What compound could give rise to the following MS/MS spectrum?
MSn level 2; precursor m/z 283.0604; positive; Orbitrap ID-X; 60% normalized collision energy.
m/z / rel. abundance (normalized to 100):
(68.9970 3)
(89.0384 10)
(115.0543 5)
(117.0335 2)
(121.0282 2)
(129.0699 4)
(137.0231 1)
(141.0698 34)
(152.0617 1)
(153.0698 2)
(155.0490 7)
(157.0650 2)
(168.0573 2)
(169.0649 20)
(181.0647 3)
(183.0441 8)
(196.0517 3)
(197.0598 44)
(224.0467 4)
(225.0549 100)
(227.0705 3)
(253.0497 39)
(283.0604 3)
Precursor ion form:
[M+H]+
Monoisotopic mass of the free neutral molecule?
282.0528
Determine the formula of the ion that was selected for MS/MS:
C16H11O5+
Identify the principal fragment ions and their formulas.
253.0497 C15H9O4+, 227.0705 C14H11O3+, 225.0549 C14H9O3+, 224.0467 C14H8O3+, 89.0384 C7H5+
Fragment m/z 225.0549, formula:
C14H9O3+
Which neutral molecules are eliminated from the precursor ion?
CH2O (formaldehyde) to 253.0497
Neutral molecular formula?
C16H10O5
How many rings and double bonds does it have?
12
State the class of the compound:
Isoflavonoids
What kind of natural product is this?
Shikimates and Phenylpropanoids / Isoflavonoids / Isoflavones
Notes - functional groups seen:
phenol, benzene ring
Name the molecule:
Pseudobaptigenin
Resolved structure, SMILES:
O=c1c(-c2ccc3c(c2)OCO3)coc2cc(O)ccc12
